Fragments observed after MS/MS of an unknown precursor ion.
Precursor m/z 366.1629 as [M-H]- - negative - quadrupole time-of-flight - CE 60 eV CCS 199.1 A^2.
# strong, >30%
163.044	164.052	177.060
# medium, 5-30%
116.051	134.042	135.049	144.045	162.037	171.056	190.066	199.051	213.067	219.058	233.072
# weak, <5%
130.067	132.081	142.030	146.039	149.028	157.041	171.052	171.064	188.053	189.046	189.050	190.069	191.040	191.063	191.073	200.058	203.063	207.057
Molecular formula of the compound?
C21H22FN3O2
Resolved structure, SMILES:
CC1Cc2ccccc2N1CCNC(=O)c1cc2c(cc1F)NC(=O)CC2
